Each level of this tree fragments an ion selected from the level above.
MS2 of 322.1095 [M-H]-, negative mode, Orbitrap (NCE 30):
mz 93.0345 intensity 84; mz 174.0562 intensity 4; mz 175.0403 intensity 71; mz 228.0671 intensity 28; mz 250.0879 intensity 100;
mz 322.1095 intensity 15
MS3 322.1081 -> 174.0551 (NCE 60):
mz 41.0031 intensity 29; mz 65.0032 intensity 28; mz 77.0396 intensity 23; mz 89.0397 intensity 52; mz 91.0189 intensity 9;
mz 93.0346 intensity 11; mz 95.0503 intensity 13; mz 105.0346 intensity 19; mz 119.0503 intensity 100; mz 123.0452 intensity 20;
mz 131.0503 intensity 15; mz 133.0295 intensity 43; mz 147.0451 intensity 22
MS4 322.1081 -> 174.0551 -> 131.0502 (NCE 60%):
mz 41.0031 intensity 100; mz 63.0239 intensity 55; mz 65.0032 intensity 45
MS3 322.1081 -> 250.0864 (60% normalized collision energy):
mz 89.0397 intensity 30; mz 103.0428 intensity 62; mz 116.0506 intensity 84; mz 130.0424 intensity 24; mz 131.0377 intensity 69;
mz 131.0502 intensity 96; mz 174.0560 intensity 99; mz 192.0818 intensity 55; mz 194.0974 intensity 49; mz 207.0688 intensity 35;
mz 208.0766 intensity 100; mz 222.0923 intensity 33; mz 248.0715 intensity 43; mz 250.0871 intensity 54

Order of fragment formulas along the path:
C19H16NO4- -(C9H8O2)-> C10H8NO2- -(CHNO)-> C9H7O-
C19H16NO4- -(C3H4O2)-> C16H12NO2-
Give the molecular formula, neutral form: C19H17NO4. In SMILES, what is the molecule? c1cccc(OC(C)C(=O)Nc2ccc3c(C)cc(=O)oc3c2)c1.
